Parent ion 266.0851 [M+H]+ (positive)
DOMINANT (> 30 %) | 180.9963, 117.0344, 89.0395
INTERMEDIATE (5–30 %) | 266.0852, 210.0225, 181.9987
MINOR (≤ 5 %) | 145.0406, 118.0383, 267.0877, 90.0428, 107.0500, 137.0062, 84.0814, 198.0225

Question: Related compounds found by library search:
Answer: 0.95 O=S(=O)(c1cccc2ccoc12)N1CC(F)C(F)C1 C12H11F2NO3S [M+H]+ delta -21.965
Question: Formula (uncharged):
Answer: C13H15NO3S
Question: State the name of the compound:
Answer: 1-(1-benzofuran-7-sulfonyl)-3-ethylazetidine
Question: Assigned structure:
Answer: CCC1CN(S(=O)(=O)c2cccc3ccoc23)C1
Question: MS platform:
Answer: Bruker timsTOF Pro 2
Question: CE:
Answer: stepped 20/40/60 eV
Question: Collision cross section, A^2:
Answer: 154.6
